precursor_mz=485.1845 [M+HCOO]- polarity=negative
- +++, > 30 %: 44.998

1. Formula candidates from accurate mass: C23H25FN4O4 (+0.7 ppm), C15H26F6N4O4 (+1.1 ppm), C16H31ClFN6O3P (-1.1 ppm), C18H34ClF4O3P (-1.6 ppm), C19H34Cl2F4O2 (-2.0 ppm); 89 CHNOPSFCl formulas within 5 ppm
2. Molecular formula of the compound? C23H25FN4O4
3. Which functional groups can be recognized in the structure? amide, methoxy, benzene ring, pyridine, piperidine, pyrazole
4. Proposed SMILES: COc1cc(OC)cc(C2(F)CCN(C(=O)c3ccc(=O)n(-c4cnn(C)c4)c3)CC2)c1
5. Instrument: Orbitrap ID-X
6. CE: NCE 20%
